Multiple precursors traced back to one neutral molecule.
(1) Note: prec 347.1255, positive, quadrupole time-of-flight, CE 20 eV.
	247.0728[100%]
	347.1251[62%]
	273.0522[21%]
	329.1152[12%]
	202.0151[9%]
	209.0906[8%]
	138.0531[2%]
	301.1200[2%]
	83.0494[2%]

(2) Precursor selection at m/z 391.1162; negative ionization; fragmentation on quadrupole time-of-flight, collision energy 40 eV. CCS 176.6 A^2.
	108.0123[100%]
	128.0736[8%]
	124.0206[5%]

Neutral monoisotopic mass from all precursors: 346.1182 from 347.1255 as [M+H]+; 346.1180 from 391.1162 as [M+HCOO]-.
{"formula": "C12H21F3N2O4S", "fragments": "from the [M+HCOO]- precursor, 128.0736 C6H10NO2-, 108.0123 C2H6NO2S-", "name": "(3S,4S)-1-[(2R)-2-hydroxy-3-methylbutanoyl]-N,N-dimethyl-4-(trifluoromethyl)pyrrolidine-3-sulfonamide", "smiles": "CC(C)C(O)C(=O)N1CC(C(F)(F)F)C(S(=O)(=O)N(C)C)C1"}
